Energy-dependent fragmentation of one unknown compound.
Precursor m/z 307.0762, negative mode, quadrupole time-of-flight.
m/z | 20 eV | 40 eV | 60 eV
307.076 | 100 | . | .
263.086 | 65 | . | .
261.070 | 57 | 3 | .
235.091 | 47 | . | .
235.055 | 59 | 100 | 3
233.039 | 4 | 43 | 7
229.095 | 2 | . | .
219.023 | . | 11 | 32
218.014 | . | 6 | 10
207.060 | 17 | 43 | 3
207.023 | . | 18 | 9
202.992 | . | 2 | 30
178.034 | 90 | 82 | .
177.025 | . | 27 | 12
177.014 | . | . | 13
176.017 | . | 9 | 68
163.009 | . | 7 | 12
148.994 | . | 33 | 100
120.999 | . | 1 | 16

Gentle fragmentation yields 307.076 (C14H15N2O4S-) as the main ion, while stronger fragmentation makes 148.994 (C7H3NOS-) the main ion.
- Fragmented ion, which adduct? [M-H]-
- Annotated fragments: 263.086 C13H15N2O2S-; 261.070 C13H13N2O2S-; 235.091 C12H15N2OS-; 235.055 C11H11N2O2S-; 233.039 C11H9N2O2S-; 219.023 C10H7N2O2S-; 207.060 C10H11N2OS-; 207.023 C9H7N2O2S-
- Composition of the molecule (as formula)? C14H16N2O4S
- Write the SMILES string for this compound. CC(C(=O)O)N(C)C(=O)c1ccc2c(c1)NC(=O)CCS2
